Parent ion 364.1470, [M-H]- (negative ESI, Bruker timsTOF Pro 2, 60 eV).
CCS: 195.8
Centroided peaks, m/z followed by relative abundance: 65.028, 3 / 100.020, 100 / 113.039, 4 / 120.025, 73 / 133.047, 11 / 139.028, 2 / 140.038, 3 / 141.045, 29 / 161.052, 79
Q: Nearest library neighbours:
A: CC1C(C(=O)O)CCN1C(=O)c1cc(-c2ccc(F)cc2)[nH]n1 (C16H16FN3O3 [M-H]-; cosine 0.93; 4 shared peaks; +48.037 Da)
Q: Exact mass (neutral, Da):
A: 365.1540
Q: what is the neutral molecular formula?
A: C21H20FN3O2
Q: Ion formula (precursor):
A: C21H19FN3O2-
Q: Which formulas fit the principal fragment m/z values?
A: 161.052 C9H6FN2-, 141.045 C9H5N2-, 140.038 C9H4N2-, 113.039 C9H5-
Q: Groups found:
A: amide; benzene ring; pyrazole; aryl fluoride
Q: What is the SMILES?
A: O=C(NCC1CCOC1c1ccccc1)c1cc(-c2ccc(F)cc2)[nH]n1
